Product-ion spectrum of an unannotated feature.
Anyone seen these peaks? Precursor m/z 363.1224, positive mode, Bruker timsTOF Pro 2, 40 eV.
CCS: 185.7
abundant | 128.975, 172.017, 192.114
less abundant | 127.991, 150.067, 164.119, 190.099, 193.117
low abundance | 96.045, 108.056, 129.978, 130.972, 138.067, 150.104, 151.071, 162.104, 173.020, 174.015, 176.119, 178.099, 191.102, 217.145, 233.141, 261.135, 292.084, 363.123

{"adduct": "[M+H]+", "formula": "C17H19ClN4O3", "smiles": "O=C(c1ccc(Cl)o1)N1CCOC(c2ccnc(N3CCCC3)n2)C1"}
